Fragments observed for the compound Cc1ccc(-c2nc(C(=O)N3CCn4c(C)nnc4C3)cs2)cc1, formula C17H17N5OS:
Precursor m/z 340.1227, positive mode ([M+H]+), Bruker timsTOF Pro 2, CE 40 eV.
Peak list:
mz,Abund,assignment
130.066,104,
138.090,27,
147.027,26,
159.014,25,C9H5NS+
174.038,350,C10H8NS+
202.033,1000,C11H8NOS+
220.043,40,C9H8N4OS+
CCS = 186.4
